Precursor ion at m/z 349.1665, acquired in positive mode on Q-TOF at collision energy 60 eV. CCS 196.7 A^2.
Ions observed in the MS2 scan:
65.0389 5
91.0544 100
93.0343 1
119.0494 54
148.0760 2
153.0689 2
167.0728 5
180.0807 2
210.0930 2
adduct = [M+H]+
formula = C20H20N4O2
smiles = c1(-n2ncc(C(N)=O)c2CC)ccc(NC(=O)c2ccc(C)cc2)cc1
